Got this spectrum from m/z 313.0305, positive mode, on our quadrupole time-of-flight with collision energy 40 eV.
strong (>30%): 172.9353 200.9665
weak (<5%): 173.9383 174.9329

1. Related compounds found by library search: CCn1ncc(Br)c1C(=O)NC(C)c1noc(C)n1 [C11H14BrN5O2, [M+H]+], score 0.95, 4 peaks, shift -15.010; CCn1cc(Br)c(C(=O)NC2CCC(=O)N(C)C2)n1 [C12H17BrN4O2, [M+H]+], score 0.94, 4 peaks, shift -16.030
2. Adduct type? [M+H]+
3. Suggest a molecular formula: C11H13BrN4O2
4. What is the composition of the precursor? C11H14BrN4O2+
5. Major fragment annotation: 200.9665 C6H6BrN2O+, 172.9353 C4H2BrN2O+
6. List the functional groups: amide; pyrazole; aryl bromide
7. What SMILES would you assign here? CCc1cnc(NC(=O)c2c(Br)cnn2CC)o1
